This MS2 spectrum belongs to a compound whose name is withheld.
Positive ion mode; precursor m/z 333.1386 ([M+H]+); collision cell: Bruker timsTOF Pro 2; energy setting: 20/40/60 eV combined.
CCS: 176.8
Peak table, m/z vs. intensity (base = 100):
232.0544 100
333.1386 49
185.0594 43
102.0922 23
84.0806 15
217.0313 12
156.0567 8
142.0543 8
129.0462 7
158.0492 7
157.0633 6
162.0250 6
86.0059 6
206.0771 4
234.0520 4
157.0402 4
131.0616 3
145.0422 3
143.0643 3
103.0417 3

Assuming [M+H]+, what neutral mass results? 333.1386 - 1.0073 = 332.1313 Da.
Mass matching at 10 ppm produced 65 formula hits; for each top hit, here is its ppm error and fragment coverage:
C16H20N4O2S +1.9 ppm, 89%
C11H21ClN8S +4.5 ppm, 85%
C18H21ClN2O2 +6.5 ppm, 85%
Evidence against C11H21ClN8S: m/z 102.0922 is matched only by C5H12NO+ from C16H20N4O2S.
Best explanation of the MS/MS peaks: C16H20N4O2S (+1.9 ppm, RDBE 9).
My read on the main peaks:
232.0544 C11H10N3OS+, loss of C5H11NO
206.0771 C10H12N3S+, loss of C6H9NO2
156.0567 C9H6N3+, loss of C7H15NO2S
102.0922 C5H12NO+, loss of C11H9N3OS
84.0806 C5H10N+, loss of C11H11N3O2S; tetrahydropyridinium (piperidine type)
This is 4-hydroxy-N-[4-(methylsulfanyl)-1-phenyl-1H-pyrazol-5-yl]piperidine-1-carboxamide (C16H20N4O2S): CSc1cnn(-c2ccccc2)c1NC(=O)N1CCC(O)CC1
